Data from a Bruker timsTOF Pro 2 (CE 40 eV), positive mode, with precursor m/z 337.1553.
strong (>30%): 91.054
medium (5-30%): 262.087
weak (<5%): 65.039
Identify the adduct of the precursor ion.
[M+H]+
Formula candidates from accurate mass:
C20H20N2O3 (+1.9 ppm), C10H21FN8O2S (-3.6 ppm), C14H21N6O2P (+4.9 ppm), C18H17FN6 (-5.5 ppm), C17H21F5O (-9.6 ppm); 52 CHNOPSFCl formulas within 10 ppm
Predicted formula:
C20H20N2O3
Fragmentation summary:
262.087 C17H12NO2+, 91.054 C7H7+
Index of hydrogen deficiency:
12
Name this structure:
1-benzyl-N-(1-hydroxypropan-2-yl)-4-oxo-1,4-dihydroquinoline-3-carboxamide
Structure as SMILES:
CC(CO)NC(=O)c1cn(Cc2ccccc2)c2ccccc2c1=O
